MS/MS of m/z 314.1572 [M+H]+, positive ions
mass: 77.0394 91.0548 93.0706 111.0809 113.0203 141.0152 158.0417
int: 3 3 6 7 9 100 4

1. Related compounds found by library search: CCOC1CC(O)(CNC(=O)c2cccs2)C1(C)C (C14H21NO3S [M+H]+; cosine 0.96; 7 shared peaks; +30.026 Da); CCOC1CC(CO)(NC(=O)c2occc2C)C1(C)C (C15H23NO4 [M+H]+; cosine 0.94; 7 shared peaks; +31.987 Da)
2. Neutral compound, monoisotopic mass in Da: 313.1489
3. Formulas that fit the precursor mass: C13H22F3NO4 (-0.5 ppm), C16H21F2NO3 (+3.1 ppm), C14H23F4NS (+3.8 ppm), C13H28ClNO3S (+6.6 ppm); 28 CHNOPSFCl formulas within 10 ppm
4. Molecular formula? C16H21F2NO3
5. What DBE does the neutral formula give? 6
6. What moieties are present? amide, alcohol, benzene ring, aryl fluoride
7. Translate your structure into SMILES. CCOC1CC(CO)(NC(=O)c2cc(F)ccc2F)C1(C)C
8. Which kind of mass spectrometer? Bruker timsTOF Pro 2
9. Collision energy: 40 eV
10. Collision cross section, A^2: 168.6
